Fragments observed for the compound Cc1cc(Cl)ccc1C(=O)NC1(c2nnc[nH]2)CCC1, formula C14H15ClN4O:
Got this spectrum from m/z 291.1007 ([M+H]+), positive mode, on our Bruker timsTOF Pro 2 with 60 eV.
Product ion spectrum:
78.0347(0.03)
89.0392(0.34)
99.0001(0.20)
107.0483(0.03)
122.0719(0.03)
125.0158(1.00)
153.0111(0.11)
CCS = 169.2
